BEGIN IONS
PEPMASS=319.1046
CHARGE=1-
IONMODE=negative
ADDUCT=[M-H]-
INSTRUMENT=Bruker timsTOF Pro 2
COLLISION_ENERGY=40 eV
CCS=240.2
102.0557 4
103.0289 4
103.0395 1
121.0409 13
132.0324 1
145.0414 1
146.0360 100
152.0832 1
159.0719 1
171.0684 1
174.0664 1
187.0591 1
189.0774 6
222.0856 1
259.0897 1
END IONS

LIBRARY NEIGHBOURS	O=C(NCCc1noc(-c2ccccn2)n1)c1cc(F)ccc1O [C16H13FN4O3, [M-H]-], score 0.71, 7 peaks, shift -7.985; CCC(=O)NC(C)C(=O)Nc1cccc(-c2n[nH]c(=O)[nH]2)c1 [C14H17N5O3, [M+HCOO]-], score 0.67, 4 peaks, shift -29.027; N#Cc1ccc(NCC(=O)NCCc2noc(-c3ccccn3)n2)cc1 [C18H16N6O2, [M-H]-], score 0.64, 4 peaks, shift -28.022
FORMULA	C14H16N4O5
GROUPS	carboxylic acid, amide, methoxy, pyridine
SMILES	COC(C)(C(=O)O)C(=O)NCCc1noc(-c2ccccn2)n1
NAME	2-methoxy-2-methyl-2-({2-[5-(pyridin-2-yl)-1,2,4-oxadiazol-3-yl]ethyl}carbamoyl)acetic acid
